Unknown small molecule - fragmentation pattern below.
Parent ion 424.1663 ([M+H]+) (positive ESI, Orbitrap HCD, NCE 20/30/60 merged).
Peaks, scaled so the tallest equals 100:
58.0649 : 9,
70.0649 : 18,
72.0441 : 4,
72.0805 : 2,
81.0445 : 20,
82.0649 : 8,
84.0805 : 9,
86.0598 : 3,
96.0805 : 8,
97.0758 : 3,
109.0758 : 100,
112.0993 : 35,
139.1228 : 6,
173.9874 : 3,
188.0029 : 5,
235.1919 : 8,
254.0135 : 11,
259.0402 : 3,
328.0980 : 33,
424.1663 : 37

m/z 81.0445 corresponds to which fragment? C4H5N2+
What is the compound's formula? C20H27Cl2N5O
What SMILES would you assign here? CCn1ccnc1CN1CCCN(C(C)C(=O)Nc2cccc(Cl)c2Cl)CC1
